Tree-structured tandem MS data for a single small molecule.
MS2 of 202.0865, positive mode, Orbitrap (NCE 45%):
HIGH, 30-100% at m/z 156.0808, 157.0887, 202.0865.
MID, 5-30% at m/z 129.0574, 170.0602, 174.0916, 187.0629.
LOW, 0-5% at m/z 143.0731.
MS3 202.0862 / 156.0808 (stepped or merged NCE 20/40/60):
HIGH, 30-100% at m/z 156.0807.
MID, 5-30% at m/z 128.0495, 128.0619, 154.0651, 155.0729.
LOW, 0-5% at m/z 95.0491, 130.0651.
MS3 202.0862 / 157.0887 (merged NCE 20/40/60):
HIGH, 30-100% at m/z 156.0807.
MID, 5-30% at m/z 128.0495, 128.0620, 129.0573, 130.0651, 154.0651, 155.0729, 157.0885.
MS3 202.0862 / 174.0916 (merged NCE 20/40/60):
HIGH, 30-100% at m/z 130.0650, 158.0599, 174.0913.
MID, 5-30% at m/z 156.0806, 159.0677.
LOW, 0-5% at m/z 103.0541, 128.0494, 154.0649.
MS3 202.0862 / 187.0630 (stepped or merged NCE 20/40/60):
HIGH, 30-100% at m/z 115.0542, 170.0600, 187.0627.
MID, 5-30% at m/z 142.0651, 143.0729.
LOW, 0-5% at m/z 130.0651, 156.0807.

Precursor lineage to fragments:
C12H12NO2+, minus CH2O2 gives C11H10N+
C12H12NO2+, minus CHO2 gives C11H11N+
C12H12NO2+, minus CO gives C11H12NO+
C12H12NO2+, minus CH3 gives C11H9NO2+
adduct: [M+H]+
formula: C12H11NO2
name: 2-(quinolin-3-yl)propanoic acid
smiles: CC(C(=O)O)c1cnc2ccccc2c1
